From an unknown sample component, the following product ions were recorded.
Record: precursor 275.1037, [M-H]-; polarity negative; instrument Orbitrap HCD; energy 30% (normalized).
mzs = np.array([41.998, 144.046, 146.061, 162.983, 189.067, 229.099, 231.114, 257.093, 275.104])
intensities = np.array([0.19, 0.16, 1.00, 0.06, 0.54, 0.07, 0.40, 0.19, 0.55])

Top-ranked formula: C14H16N2O4
Detected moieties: carboxylic acid; amide; lactam; benzene ring
2D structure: O=C(O)CCCNC(=O)c1ccc2c(c1)CCC(=O)N2
